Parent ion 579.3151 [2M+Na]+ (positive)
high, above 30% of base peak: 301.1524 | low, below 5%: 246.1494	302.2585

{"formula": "C15H22N2O3", "smiles": "COc1cc(C)cnc1C(=O)N1CCC(OC(C)C)C1", "name": "3-methoxy-5-methyl-2-[(3R)-3-(propan-2-yloxy)pyrrolidine-1-carbonyl]pyridine", "instrument": "Bruker timsTOF Pro 2", "collision_energy": "60 eV", "ccs": "247.8"}
